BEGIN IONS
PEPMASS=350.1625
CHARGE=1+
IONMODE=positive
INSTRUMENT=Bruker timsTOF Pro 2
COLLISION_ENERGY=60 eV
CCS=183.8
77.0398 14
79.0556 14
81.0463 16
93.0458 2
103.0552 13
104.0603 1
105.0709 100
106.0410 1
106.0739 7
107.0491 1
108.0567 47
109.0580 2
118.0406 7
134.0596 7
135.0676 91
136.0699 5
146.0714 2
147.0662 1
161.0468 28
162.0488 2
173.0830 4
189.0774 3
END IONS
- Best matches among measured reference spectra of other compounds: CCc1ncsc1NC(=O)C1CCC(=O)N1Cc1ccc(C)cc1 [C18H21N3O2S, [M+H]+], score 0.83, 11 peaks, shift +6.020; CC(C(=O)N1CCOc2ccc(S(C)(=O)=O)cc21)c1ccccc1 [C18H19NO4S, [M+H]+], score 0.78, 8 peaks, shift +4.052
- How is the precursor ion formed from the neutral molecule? [M+H]+
- Neutral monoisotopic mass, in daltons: 349.1539
- Formula: C19H19N5O2
- Give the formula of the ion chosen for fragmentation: C19H20N5O2+
- Determine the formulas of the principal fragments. 161.0468 C7H5N4O+; 135.0676 C6H7N4+; 134.0596 C8H8NO+; 105.0709 C8H9+; 103.0552 C8H7+; 81.0463 C4H5N2+; 79.0556 C6H7+; 77.0398 C6H5+
- Identify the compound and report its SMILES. Cc1ccc(CN2C(=O)CCC2C(=O)Nc2ccc3ncnn3c2)cc1
